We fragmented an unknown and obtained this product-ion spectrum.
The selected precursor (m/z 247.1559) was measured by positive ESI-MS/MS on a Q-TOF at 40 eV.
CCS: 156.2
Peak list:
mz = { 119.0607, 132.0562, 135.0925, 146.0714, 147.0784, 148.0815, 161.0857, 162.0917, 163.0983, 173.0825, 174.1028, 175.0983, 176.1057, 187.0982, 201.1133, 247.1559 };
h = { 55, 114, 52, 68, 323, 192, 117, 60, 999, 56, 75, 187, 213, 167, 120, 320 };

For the [M+H]+ case the neutral comes to 247.1559 - 1.0073 = 246.1486 Da.
Only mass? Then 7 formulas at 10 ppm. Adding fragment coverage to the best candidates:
C13H18N4O +2.3 ppm, 93%
C10H19FN4O2 -2.4 ppm, 4%
C11H23N2O2P -4.4 ppm, 4%
C8H18F4N4 +7.6 ppm, 12%
C12H22O5 +7.7 ppm, 62%
In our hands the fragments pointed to C13H18N4O: +2.3 ppm, RDBE 7.
Fragment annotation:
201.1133 C11H13N4+, loss of C2H6O
187.0982 C10H11N4+, loss of C3H8O
175.0983 C9H11N4+, loss of C4H8O
174.1028 C10H12N3+, loss of C3H7NO
163.0983 C8H11N4+, loss of C5H8O
146.0714 C8H8N3+, loss of C5H11NO
132.0562 C7H6N3+, loss of C6H13NO
Fragment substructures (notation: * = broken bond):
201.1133 *CC(*)CNc1ccnc2c1c(C)nn2C
187.0982 *C(*)CNc1ccnc2c1c(C)nn2C
175.0983 *CNc1ccnc2c1c(C)nn2C
163.0983 *Nc1ccnc2c1c(C)nn2C
Pretty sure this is c1cc(NCC2CCCO2)c2c(C)nn(C)c2n1 - formula checks out as C13H18N4O.
